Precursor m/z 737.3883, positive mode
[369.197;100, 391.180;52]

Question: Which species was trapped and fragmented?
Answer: [2M+H]+
Question: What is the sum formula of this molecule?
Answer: C22H25FN2O2
Question: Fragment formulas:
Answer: 369.197 C22H26FN2O2+
Question: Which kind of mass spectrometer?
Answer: Bruker timsTOF Pro 2
Question: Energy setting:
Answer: 20 eV
Question: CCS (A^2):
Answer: 263.4
